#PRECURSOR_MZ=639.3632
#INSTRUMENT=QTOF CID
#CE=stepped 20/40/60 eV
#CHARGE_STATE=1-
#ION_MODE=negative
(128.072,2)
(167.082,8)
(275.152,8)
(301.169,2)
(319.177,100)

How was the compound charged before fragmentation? [2M-H]-
The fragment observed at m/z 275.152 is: C14H19N4O2-
Provide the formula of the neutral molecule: C16H24N4O3
How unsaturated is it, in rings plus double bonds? 7
SMILES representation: CNC(=O)C1(NC(=O)c2n[nH]c3c2CC(C)OC3C)CCCC1
